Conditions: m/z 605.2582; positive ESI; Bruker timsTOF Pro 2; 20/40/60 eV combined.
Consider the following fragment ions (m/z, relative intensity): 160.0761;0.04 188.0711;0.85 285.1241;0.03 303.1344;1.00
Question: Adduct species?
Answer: [2M+H]+
Question: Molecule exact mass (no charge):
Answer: 302.1267
Question: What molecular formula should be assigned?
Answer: C16H18N2O4
Question: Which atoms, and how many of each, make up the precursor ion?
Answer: C32H37N4O8+
Question: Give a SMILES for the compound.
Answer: O=C(O)C1CCN(C(=O)c2cccc(N3CCCC3=O)c2)C1
